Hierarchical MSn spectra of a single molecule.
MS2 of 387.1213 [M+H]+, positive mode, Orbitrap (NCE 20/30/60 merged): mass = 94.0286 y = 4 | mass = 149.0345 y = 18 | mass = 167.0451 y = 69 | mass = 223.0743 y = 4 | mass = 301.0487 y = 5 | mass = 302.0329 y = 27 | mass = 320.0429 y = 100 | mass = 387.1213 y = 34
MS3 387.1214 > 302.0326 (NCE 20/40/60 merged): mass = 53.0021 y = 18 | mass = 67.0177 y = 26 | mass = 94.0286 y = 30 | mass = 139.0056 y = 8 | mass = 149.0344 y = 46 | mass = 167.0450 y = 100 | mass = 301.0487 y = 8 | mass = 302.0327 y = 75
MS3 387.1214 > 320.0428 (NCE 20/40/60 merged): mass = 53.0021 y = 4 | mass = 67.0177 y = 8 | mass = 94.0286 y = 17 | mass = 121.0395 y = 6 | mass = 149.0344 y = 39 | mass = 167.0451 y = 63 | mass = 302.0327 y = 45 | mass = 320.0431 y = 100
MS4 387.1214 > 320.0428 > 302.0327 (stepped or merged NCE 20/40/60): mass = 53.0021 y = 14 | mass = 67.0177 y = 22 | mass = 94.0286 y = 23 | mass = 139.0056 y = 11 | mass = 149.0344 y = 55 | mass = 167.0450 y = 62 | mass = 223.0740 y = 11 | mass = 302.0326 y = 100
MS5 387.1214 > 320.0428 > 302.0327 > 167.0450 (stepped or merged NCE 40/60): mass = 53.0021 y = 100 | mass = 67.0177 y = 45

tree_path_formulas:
C19H20ClN4O3+ -(C5H11N)-> C14H9ClN3O3+
FORMULA: C19H19ClN4O3
SMILES: C1CCCC1NC(=O)c1cn(C)c2c(=O)n(-c3ccc(Cl)cc3)c(=O)[nH]c12
